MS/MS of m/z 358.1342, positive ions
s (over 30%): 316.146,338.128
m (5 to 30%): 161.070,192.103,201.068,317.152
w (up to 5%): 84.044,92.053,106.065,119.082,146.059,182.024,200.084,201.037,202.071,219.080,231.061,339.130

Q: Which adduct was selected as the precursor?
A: [M+Na]+
Q: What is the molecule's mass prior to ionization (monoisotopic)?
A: 335.1445
Q: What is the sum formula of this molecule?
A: C17H19F2N3O2
Q: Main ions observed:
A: 338.128 C17H18FN3NaO2+; 316.146 C17H19FN3O2+
Q: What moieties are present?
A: amide, benzene ring, piperidine, pyrazole
Q: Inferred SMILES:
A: Cc1ccc(-n2[nH]c(C(=O)N3CCCCC3C(F)F)cc2=O)cc1
Q: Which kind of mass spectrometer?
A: Bruker timsTOF Pro 2
Q: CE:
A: 40 eV
Q: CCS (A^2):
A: 190.5
